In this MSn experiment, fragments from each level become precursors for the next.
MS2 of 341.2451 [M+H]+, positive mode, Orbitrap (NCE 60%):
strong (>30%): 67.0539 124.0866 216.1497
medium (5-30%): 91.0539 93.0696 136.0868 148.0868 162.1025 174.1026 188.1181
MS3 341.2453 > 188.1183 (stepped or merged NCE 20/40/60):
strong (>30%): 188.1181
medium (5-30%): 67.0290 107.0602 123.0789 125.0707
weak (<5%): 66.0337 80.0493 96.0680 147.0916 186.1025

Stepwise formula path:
C19H29N6+ -(C8H15N3)-> C11H14N3+
formula: C19H28N6
smiles: Cc1cc(C)nc(N2C3CCC2CC(n2cc(C(C)(C)C)nn2)C3)n1
